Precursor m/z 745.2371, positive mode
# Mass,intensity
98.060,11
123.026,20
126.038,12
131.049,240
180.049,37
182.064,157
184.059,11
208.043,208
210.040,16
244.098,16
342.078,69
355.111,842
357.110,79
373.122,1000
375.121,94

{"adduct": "[2M+H]+", "formula": "C19H20N2O4S", "fragments": "373.122 C19H21N2O4S+; 355.111 C19H19N2O3S+; 208.043 C10H10NO2S+; 182.064 C9H12NOS+; 131.049 C9H7O+", "smiles": "CN1C(=O)CC(C(=O)NCCc2ccc(C(=O)O)cc2)C1c1cccs1", "name": "4-(2-{[1-methyl-5-oxo-2-(thiophen-2-yl)pyrrolidin-3-yl]formamido}ethyl)benzoic acid", "instrument": "Bruker timsTOF Pro 2", "collision_energy": "20/40/60 eV combined", "ccs": "258.5"}
